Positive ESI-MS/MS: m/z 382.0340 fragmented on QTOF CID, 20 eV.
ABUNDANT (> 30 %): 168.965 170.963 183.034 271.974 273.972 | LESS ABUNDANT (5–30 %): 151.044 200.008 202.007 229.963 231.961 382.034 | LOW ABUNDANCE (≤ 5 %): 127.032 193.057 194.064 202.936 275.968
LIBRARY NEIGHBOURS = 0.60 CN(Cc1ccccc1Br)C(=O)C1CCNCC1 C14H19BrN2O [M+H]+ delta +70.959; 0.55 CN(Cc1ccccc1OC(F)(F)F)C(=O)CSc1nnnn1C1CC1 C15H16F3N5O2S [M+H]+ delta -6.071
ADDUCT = [M+H]+
FORMULA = C14H16BrN5OS
PRECURSOR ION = C14H17BrN5OS+
FRAGMENTS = 271.974 C10H11BrNOS+; 229.963 C8H9BrNS+; 200.008 C8H11BrN+; 183.034 C6H7N4OS+; 168.965 C7H6Br+
SMILES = CN(Cc1ccccc1Br)C(=O)CSc1nnnn1C1CC1
